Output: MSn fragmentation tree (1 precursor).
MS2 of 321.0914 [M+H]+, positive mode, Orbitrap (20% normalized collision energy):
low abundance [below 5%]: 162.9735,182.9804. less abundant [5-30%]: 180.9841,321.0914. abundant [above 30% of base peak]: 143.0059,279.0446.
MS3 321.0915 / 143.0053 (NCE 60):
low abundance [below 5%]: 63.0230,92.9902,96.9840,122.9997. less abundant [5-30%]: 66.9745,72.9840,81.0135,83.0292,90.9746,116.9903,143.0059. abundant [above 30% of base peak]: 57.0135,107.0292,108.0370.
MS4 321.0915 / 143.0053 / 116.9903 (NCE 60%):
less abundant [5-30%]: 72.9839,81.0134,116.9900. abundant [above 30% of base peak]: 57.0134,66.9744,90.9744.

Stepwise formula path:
C15H15ClFN4O+, minus C8H10N4O gives C7H5ClF+, minus C2H2 gives C5H3ClF+
What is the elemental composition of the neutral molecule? C15H14ClFN4O. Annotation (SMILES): c12ncn(Cc3cccc(Cl)c3F)c(=O)c1cnn2C(C)C.
